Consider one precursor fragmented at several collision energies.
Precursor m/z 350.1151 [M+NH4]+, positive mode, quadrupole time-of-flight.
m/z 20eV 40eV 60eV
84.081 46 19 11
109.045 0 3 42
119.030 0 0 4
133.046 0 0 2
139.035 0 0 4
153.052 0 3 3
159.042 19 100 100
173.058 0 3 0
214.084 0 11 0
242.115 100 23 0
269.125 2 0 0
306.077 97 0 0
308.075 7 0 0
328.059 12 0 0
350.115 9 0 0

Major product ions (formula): 306.077 C13H15F3NO2S+; 159.042 C8H6F3+; 109.045 C7H6F+; 84.081 C5H10N+. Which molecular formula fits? C14H15F3N2O2S. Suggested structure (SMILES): CN(C1(C#N)CCC1)S(=O)(=O)Cc1ccccc1C(F)(F)F.
